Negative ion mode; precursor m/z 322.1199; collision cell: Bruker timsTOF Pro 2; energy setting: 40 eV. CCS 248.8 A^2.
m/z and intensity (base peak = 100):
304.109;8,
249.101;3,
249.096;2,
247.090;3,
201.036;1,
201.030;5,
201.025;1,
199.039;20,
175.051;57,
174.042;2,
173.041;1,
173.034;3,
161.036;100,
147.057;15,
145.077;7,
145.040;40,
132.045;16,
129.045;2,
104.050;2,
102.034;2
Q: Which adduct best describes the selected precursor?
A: [M-H]-
Q: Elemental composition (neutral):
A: C18H17N3O3
Q: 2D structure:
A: [nH]1c(=O)c2ccccc2n(CC(=O)NCc2ccc(C)cc2)c1=O
